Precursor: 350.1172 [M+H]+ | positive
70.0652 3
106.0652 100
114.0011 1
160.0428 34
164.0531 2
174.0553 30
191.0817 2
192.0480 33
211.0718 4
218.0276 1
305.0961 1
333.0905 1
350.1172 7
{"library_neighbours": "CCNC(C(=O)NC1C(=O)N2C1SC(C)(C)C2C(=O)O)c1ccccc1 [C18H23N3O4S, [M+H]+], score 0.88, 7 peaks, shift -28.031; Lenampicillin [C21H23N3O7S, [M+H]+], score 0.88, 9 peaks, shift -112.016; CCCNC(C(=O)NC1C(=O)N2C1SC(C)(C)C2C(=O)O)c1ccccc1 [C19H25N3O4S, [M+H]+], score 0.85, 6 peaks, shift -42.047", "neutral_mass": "349.1096", "candidate_formulas": "C16H25ClFNS2 (-0.5 ppm), C16H19N3O4S (+0.8 ppm), C10H25Cl2N5O2S (-1.9 ppm), C8H19Cl2F2N9 (-2.7 ppm); 46 CHNOPSFCl formulas within 5 ppm", "formula": "C16H19N3O4S", "fragments": "211.0718 C9H11N2O4+, 192.0480 C10H10NOS+, 174.0553 C10H8NO2+, 160.0428 C6H10NO2S+, 106.0652 C7H8N+", "class": "Organoheterocyclic compounds > Lactams > Beta lactams", "np_class": "Amino acids and Peptides / β-lactams", "smiles": "CC1(C)SC2C(NC(=O)C(N)c3ccccc3)C(=O)N2C1C(=O)O", "name": "Ampicillin", "reported_from": "Streptomyces niveus, Streptomyces koyangensis, Streptomyces hygroscopicus, Streptomyces albidoflavus", "instrument": "Orbitrap ID-X", "collision_energy": "15% (normalized)"}
